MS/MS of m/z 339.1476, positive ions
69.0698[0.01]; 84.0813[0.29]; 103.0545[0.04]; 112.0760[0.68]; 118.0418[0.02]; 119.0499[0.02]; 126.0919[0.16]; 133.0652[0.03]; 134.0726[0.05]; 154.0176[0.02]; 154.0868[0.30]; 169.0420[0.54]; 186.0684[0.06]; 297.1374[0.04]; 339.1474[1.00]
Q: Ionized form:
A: [M+H]+
Q: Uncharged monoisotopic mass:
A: 338.1397
Q: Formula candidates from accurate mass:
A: C18H18F4N2 (-0.9 ppm), C14H24ClFN2O4 (-1.6 ppm), C17H23ClN2O3 (+1.8 ppm), C15H25ClF2N2S (+2.4 ppm), C18H18N4O3 (+7.2 ppm); 53 CHNOPSFCl formulas within 10 ppm
Q: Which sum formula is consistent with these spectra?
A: C17H23ClN2O3
Q: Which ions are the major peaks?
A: 169.0420 C9H10ClO+, 154.0868 C8H12NO2+, 112.0760 C6H10NO+
Q: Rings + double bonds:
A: 7
Q: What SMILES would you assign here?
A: c1(OC)ccc(CCNC(=O)C2CCCN(C(C)=O)C2)c(Cl)c1
Q: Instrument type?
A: Bruker timsTOF Pro 2
Q: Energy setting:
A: stepped 20/40/60 eV
Q: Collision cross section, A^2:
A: 172.1
